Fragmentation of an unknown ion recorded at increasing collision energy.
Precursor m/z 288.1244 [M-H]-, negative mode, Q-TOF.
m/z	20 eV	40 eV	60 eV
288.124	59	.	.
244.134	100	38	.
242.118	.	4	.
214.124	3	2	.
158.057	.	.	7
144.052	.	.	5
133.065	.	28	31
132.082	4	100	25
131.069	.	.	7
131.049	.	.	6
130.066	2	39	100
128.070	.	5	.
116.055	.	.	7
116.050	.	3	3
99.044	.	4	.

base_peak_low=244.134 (C15H18NO2-); base_peak_high=130.066 (C9H8N-)
{"fragments": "244.134 C15H18NO2-; 133.065 C9H9O-; 132.082 C9H10N-; 130.066 C9H8N-", "formula": "C16H19NO4", "smiles": "N1(C(=O)C2CCCOC2)CCc2c(cccc2C(=O)O)C1", "name": "2-(oxane-3-carbonyl)-1,2,3,4-tetrahydroisoquinoline-5-carboxylic acid"}
